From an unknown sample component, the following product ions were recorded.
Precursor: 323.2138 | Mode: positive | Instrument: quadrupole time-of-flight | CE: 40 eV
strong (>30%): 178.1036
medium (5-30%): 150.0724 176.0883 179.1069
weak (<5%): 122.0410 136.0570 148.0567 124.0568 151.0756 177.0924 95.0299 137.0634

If [M+H]+ is correct, the neutral compound is 323.2138 - 1.0073 = 322.2065 Da.
Searched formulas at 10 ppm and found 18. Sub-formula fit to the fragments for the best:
C18H27FN2O2 +2.7 ppm, 92%
C13H28ClFN6 +5.3 ppm, 7%
C13H30N4O3S +8.3 ppm, 84%
C16H35O2PS -9.4 ppm, 84%
A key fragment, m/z 95.0299, matches C6H4F+ derived from C18H27FN2O2 and has no counterpart in C13H30N4O3S.
Of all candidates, C18H27FN2O2 explains the product ions best (+2.7 ppm, RDBE 6).
Breaking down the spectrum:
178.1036 C11H13FN+, loss of C7H15NO2
176.0883 C11H11FN+, loss of C7H17NO2
150.0724 C9H9FN+, loss of C9H19NO2
122.0410 C7H5FN+, loss of C11H23NO2
Result: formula C18H27FN2O2, SMILES OC(CNC1CCCN(c2cccc(F)c2)C1)CC1(O)CCC1
